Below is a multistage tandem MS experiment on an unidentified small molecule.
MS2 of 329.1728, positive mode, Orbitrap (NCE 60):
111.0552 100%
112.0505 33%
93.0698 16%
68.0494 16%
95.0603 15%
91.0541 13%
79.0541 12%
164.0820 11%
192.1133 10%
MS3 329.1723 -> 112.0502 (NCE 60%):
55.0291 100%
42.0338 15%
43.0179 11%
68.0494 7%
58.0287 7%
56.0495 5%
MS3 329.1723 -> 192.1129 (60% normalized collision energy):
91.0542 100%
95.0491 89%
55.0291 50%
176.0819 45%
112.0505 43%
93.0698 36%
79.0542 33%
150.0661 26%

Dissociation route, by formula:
C16H21N6O2+ -(C12H15N3O)-> C4H6N3O+
C16H21N6O2+ -(C6H7N3O)-> C10H14N3O+
ADDUCT	[M+H]+
FORMULA	C16H20N6O2
SMILES	Cc1ccnc(C(=O)N2CCC(C3CC3)C2c2n[nH]c(=O)n2C)n1
